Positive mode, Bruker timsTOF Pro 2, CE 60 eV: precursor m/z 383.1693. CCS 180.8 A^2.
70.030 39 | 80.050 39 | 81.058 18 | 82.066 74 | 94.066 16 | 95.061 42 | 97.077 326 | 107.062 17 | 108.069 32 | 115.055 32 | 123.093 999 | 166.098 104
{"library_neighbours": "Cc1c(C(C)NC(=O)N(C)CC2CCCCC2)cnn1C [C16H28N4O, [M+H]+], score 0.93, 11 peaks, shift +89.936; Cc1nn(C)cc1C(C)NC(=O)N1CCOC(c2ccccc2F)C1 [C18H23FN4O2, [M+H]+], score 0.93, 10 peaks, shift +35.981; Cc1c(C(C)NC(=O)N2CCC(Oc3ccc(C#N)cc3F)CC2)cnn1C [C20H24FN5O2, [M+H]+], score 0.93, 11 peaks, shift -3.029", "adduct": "[M+H]+", "candidate_formulas": "C18H21F3N4O2 (+0.9 ppm), C15H22F4N4O3 (-2.0 ppm), C14H28FN4O3PS (+4.3 ppm), C16H20F6N4 (+7.3 ppm); 92 CHNOPSFCl formulas within 10 ppm", "formula": "C18H21F3N4O2", "fragments": "97.077 C5H9N2+, 70.030 C3H4NO+", "rdbe": "9", "groups": "urea, benzene ring, pyrazole, trifluoromethyl", "name": "1-[1-(1,3-dimethyl-1H-pyrazol-4-yl)ethyl]-3-{1-[3-(trifluoromethoxy)phenyl]cyclopropyl}urea", "smiles": "c1c(C(C)NC(=O)NC2(c3cccc(OC(F)(F)F)c3)CC2)c(C)nn1C"}
